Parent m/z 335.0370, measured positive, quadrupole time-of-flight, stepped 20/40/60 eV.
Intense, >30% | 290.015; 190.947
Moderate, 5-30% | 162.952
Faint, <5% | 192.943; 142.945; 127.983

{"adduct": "[M+H]+", "neutral_mass": "334.0287", "candidate_formulas": "C13H13Cl2FN2O3 (+3.0 ppm), C10H11ClN4O7 (-5.7 ppm), C13H8FN4O4P (+9.0 ppm); 117 CHNOPSFCl formulas within 10 ppm", "formula": "C13H13Cl2FN2O3", "fragments": "290.015 C12H11Cl2FNO2+, 190.947 C7H2Cl2FO+, 162.952 C6H2Cl2F+", "rdbe": "7", "smiles": "COC1CC(C(N)=O)N(C(=O)c2cc(F)c(Cl)cc2Cl)C1"}
